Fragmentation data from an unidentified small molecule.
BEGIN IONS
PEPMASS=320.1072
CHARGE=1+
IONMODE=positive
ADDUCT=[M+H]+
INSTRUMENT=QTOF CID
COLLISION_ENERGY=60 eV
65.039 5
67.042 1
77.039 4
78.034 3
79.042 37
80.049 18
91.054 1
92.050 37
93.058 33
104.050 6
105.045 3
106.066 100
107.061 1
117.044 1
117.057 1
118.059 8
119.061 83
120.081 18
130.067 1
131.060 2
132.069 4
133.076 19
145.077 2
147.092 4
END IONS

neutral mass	319.0991
precursor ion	C15H18N3O3S+
fragments	119.061 C7H7N2+; 92.050 C6H6N+; 79.042 C5H5N+
formula	C15H17N3O3S
rdbe	9
groups	methoxy, sulfonamide, pyridine
name	N-cyclopropyl-6-methoxy-N-[(pyridin-4-yl)methyl]pyridine-3-sulfonamide
smiles	COc1ccc(S(=O)(=O)N(Cc2ccncc2)C2CC2)cn1
